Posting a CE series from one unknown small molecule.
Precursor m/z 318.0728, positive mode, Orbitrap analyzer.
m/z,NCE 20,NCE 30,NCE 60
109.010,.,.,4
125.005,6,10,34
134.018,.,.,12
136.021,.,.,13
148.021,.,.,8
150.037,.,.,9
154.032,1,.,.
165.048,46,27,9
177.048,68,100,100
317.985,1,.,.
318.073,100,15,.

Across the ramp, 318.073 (C15H16N3OS2+) is the base peak at the low end and 177.048 (C9H9N2S+) at the high end.
{"adduct": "[M+H]+", "fragments": "177.048 C9H9N2S+, 165.048 C8H9N2S+, 136.021 C7H6NS+, 125.005 C6H5OS+", "formula": "C15H15N3OS2", "smiles": "Cc1csc(C(=O)NCc2cc(-c3cccs3)nn2C)c1"}
